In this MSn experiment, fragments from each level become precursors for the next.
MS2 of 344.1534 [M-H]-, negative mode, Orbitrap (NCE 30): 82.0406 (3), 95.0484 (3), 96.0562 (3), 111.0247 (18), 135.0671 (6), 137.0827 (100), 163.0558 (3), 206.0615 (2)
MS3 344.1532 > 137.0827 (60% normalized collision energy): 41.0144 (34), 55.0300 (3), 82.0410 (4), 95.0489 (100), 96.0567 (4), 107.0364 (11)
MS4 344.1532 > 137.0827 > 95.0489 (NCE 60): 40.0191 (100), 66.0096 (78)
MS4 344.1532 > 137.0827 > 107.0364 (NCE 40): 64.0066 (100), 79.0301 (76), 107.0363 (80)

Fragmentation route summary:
C17H19FN5O2- -(C11H10FNO2)-> C6H9N4- -(C2H4N)-> C4H5N3-
C17H19FN5O2- -(C11H10FNO2)-> C6H9N4- -(C2H6)-> C4H3N4-
1. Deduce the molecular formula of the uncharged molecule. C17H20FN5O2
2. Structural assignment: Cc1nc2n(n1)CCN(C(=O)NC1CCCOc3cc(F)ccc31)C2
